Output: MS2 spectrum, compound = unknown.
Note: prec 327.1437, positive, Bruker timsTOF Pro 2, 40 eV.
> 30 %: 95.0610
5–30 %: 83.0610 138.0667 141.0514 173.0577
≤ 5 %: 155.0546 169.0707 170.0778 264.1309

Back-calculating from [M+H]+, 327.1437 - 1.0073 yields a neutral mass of 326.1364 Da.
Elemental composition C15H17F3N4O (+3.0 ppm, RDBE 8), picked from 47 formulas within 10 ppm.
Main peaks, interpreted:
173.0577 C9H8F3+, loss of C6H10N4O
141.0514 C8H7F2+, loss of C7H11FN4O
138.0667 C6H8N3O+, loss of C9H10F3N
83.0610 C4H7N2+, loss of C11H11F3N2O
Give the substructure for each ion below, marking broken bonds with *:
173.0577 *Cc1ccc(C(F)(F)F)cc1C
138.0667 *C(=O)NCc1cnn(C)c1
83.0610 *c1cnn(C)c1
It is 3-[(1-methyl-1H-pyrazol-4-yl)methyl]-1-{[2-methyl-4-(trifluoromethyl)phenyl]methyl}urea, C15H17F3N4O; SMILES string Cc1cc(C(F)(F)F)ccc1CNC(=O)NCc1cnn(C)c1.
